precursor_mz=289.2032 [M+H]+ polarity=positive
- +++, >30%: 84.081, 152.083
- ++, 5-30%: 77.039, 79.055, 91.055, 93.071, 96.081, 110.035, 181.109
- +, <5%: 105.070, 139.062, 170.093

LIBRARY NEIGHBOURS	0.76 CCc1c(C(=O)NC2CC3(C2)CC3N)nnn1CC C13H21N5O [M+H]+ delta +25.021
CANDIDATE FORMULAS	C13H25FN4O2 (-0.8 ppm), C14H29N2O2P (-2.6 ppm), C16H24N4O (+3.2 ppm), C11H24F4N4 (+7.7 ppm), C15H28O5 (+7.8 ppm); 9 CHNOPSFCl formulas within 10 ppm
FORMULA	C16H24N4O
FRAGMENTS	181.109 C8H13N4O+, 152.083 C7H10N3O+, 96.081 C6H10N+, 84.081 C5H10N+, 77.039 C6H5+
GROUPS	amide
SMILES	Cc1c(C(=O)N2CC(C3CC3)C2C2CC2)nnn1C(C)C
INSTRUMENT	Bruker timsTOF Pro 2
COLLISION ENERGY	40 eV
CCS	171.7
